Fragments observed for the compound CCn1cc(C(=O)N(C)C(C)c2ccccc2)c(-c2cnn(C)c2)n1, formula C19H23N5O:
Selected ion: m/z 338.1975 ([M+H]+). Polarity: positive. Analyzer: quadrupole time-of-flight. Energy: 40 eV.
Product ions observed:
Tall [>30%]:
105.0704 / 175.0618 / 203.0932
Short [<5%]:
77.0392 / 79.0548 / 103.0545 / 148.0507 / 162.0667 / 177.1140
